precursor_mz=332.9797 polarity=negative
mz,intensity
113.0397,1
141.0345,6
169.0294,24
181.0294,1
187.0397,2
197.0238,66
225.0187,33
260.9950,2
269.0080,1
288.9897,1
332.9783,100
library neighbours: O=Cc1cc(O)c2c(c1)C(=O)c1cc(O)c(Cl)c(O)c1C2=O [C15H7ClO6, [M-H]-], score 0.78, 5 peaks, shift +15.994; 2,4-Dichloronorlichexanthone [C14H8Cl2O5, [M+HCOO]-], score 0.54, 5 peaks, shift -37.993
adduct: [M-H]-
formula: C15H7ClO7
fragments: 225.0187 C13H5O4-
class: Benzenoids > Anthracenes > Anthracenecarboxylic acids and derivatives
np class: Polyketides > Polycyclic aromatic polyketides
smiles: O=C(O)c1cc(O)c2c(c1)C(=O)c1cc(O)c(Cl)c(O)c1C2=O
name: 2-chloroemodic acid
instrument: Orbitrap ID-X
collision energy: merged NCE 20/60
